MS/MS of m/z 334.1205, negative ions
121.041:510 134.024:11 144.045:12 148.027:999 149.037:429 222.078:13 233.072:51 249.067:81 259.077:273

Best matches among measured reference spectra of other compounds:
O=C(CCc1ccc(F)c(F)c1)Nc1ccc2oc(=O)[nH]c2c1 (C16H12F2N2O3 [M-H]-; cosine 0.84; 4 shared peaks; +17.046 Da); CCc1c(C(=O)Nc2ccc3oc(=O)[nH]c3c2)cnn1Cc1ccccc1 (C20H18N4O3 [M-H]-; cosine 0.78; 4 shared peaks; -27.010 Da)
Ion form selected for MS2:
[M-H]-
Give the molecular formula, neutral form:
C19H17N3O3
Fragmentation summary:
233.072 C15H9N2O-
What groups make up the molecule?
amide; methoxy; benzene ring; pyridine
Annotated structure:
COc1ccc(NC(C)=O)c(NC(=O)c2nccc3ccccc23)c1
Instrument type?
Bruker timsTOF Pro 2
Energy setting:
60 eV
CCS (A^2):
184.1
